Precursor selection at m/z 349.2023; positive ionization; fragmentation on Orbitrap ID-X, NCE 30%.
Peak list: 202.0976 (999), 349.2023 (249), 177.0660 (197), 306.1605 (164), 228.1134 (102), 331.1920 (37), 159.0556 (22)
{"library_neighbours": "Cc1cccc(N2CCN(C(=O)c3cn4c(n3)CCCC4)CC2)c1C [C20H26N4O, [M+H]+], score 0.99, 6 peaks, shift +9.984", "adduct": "[M+H]+", "formula": "C21H24N4O", "smiles": "Cc1ccn2cc(C(=O)N3CCN(c4cccc(C)c4C)CC3)nc2c1"}
